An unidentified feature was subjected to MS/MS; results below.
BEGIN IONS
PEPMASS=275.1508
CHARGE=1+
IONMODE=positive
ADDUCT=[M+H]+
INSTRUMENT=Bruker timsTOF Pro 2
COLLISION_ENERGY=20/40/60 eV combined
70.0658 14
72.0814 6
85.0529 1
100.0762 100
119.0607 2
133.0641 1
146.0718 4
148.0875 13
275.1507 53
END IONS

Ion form [M+H]+; neutral M computed as 275.1508 - 1.0073 = 274.1435.
Got 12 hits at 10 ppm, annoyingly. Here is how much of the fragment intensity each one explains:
C14H18N4O2 +2.0 ppm, 100%
C11H19FN4O3 -2.2 ppm, 95%
C12H23N2O3P -4.0 ppm, 98%
C13H23ClN2O2 -4.7 ppm, 98%
C9H18F4N4O +6.7 ppm, 95%
C14H18N4O2 accounts for the largest share of fragment intensity and is selected (+2.0 ppm, RDBE 8).
Peak-by-peak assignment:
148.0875 C8H10N3+, loss of C6H9NO2
146.0718 C8H8N3+, loss of C6H11NO2
100.0762 C5H10NO+, loss of C9H9N3O; methylene-morpholinium
72.0814 C4H10N+, loss of C10H9N3O2
70.0658 C4H8N+, loss of C10H11N3O2
Confirmed: Cc1cc2[nH]ncc2cc1NC(=O)C1CN(C)CCO1 (C14H18N4O2).
